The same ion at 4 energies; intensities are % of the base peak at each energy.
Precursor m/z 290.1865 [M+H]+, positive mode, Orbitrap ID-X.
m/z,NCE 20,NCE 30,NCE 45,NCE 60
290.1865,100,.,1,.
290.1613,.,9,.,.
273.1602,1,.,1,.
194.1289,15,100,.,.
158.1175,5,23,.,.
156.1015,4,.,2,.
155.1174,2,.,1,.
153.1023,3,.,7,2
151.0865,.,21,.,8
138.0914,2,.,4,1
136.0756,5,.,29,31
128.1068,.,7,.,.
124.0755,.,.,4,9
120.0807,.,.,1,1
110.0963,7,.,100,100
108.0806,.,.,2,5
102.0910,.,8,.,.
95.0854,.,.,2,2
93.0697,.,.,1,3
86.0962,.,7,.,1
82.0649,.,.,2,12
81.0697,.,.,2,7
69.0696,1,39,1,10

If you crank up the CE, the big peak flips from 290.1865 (C16H24N3O2+) to 110.0963 (C7H12N+).
fragments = 194.1289 C10H16N3O+; 151.0865 C8H11N2O+; 136.0756 C8H10NO+; 110.0963 C7H12N+; 82.0649 C5H8N+; 69.0696 C5H9+
formula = C16H23N3O2
smiles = N1CCC2(C(=O)NCCc3ccnc(OC)c3)CCCC12
